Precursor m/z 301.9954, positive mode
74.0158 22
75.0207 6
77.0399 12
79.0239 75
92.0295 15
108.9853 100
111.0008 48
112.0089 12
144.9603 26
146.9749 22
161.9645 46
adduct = [M+H]+
formula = C10H8Cl2F3NO2
fragments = 146.9749 C6H5Cl2+, 144.9603 C6H3Cl2+, 79.0239 C2H3F2N+
rdbe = 5
smiles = N(CC(F)(F)F)C(=O)COc1ccc(Cl)cc1Cl
instrument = Bruker timsTOF Pro 2
collision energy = 60 eV
ccs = 160.4
